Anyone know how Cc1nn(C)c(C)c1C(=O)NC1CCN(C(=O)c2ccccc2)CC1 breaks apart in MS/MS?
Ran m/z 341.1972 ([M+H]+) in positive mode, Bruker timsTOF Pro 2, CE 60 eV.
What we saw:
m/z 77.039 15 [C6H5+], 79.055 3 [C6H7+], 81.070 2, 105.034 9 [C7H5O+], 137.072 100 [C7H9N2O+]
